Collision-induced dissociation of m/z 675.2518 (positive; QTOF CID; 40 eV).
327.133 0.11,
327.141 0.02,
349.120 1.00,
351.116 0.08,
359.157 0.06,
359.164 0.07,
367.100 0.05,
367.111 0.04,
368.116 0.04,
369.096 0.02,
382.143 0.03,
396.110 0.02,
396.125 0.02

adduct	[2M+Na]+
formula	C15H22N2O4S
